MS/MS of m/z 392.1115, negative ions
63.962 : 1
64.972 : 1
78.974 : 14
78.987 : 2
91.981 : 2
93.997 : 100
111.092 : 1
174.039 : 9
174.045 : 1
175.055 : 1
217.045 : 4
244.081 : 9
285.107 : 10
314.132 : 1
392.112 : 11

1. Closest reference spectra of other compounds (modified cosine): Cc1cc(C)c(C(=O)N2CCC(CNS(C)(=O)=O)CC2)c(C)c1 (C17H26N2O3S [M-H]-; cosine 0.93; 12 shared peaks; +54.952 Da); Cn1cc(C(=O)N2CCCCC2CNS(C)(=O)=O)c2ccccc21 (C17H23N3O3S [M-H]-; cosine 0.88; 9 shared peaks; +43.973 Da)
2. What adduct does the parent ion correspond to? [M-H]-
3. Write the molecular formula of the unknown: C18H23N3O3S2
4. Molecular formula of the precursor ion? C18H22N3O3S2-
5. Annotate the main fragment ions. 285.107 C16H17N2OS-; 244.081 C14H14NOS-; 174.039 C10H8NS-; 93.997 CH4NO2S-; 78.974 HNO2S-
6. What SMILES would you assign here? Cc1nc(-c2cccc(C(=O)N3CCC(CNS(C)(=O)=O)CC3)c2)cs1
7. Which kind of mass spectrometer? Bruker timsTOF Pro 2
8. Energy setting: 40 eV
9. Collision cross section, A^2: 193.1
